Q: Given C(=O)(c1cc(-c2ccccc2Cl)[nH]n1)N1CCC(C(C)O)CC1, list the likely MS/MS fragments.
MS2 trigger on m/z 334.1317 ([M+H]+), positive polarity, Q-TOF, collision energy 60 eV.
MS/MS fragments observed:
223.027: 20, 205.017: 766, 177.022: 34, 150.011: 1000, 149.016: 325,
142.053: 23, 142.042: 26, 123.000: 164, 114.047: 86, 114.035: 32,
111.001: 44
